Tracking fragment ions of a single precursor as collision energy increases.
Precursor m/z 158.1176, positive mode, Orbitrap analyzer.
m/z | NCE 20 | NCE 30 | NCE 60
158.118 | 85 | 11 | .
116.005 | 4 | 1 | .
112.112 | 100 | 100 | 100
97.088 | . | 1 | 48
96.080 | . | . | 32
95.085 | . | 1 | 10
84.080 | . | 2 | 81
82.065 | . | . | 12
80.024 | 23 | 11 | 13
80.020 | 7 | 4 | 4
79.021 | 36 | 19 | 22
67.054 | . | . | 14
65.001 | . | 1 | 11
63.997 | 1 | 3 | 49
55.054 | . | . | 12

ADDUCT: [M+H]+
FRAGMENTS: 112.112 C7H14N+, 97.088 C6H11N+, 96.080 C6H10N+, 95.085 C7H11+, 84.080 C5H10N+, 82.065 C5H8N+, 67.054 C5H7+, 55.054 C4H7+
FORMULA: C8H15NO2
SMILES: C1(C)(C)CCCNC1C(=O)O
